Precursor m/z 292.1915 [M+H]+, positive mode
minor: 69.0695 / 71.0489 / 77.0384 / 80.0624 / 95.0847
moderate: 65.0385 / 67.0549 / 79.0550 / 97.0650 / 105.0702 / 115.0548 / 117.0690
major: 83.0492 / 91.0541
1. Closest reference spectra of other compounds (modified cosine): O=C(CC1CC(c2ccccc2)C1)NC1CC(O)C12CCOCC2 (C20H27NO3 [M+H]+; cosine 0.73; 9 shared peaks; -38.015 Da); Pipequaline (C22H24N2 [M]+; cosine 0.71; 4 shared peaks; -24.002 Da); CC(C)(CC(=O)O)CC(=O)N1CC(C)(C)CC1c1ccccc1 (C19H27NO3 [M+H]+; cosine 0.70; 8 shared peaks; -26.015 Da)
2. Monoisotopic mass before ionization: 291.1834
3. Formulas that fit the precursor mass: C17H25NO3 (+2.7 ppm), C15H22FN5 (-5.8 ppm), C11H26N5O2P (+6.2 ppm), C10H22FN7O2 (+8.0 ppm); 10 CHNOPSFCl formulas within 10 ppm
4. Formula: C17H25NO3
5. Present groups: amide, alcohol, benzene ring
6. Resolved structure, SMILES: C1CC(C(C)C(=O)NC(CO)Cc2ccccc2)CCO1
7. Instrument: Bruker timsTOF Pro 2
8. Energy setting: 60 eV
9. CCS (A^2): 167.6
